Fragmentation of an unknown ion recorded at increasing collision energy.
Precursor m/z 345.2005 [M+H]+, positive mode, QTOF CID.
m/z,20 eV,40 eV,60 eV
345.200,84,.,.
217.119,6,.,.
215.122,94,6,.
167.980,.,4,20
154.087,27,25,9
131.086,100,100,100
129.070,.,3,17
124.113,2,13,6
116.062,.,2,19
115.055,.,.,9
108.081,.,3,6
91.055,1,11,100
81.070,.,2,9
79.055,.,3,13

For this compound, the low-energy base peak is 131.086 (C10H11+) and the high-energy base peak is 91.055 (C7H7+).
Exercise: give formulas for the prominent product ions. 215.122 C10H19N2OS+; 131.086 C10H11+; 129.070 C10H9+; 124.113 C8H14N+; 116.062 C9H8+; 91.055 C7H7+; 79.055 C6H7+
Which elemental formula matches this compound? C20H28N2OS
Propose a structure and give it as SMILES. O=C(CSC1CCCc2ccccc21)NC1CCN(C2CC2)CC1
